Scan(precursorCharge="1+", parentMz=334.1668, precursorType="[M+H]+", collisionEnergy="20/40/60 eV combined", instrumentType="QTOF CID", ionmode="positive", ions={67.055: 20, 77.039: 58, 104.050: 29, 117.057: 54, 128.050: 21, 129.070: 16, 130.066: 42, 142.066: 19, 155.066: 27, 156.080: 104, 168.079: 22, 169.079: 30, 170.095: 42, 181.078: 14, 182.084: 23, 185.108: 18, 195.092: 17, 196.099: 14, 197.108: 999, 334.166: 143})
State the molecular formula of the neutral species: C19H19N5O
Product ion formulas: 197.108 C13H13N2+; 77.039 C6H5+
Index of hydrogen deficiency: 13
Give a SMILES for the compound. Cc1cc(C(=O)NCc2nn(-c3ccccc3)c3c2CCC3)ncn1
What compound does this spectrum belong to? 6-methyl-N-({1-phenyl-1H,4H,5H,6H-cyclopenta[c]pyrazol-3-yl}methyl)pyrimidine-4-carboxamide
